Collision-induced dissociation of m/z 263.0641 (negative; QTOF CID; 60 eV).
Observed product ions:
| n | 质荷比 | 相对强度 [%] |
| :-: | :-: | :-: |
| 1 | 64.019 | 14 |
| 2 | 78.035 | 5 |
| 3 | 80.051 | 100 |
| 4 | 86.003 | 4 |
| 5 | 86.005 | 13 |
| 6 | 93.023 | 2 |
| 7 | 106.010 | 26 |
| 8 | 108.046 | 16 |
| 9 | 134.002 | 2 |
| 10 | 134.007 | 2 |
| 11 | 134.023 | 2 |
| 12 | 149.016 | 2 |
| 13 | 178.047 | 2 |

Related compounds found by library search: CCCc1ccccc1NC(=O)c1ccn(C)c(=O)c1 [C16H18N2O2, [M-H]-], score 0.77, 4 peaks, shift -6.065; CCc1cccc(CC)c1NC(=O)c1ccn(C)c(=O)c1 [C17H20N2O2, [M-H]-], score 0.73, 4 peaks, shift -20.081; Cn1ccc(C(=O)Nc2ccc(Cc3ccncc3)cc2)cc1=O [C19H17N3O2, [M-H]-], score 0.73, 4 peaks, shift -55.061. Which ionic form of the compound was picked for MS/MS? [M-H]-. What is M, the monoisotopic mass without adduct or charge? 264.0710. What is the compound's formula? C13H10F2N2O2. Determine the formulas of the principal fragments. 108.046 C6H6NO-; 106.010 C6HFN-; 86.003 C6N-; 78.035 C5H4N-; 64.019 C4H2N-. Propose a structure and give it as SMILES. Cn1ccc(C(=O)Nc2ccc(F)c(F)c2)cc1=O.
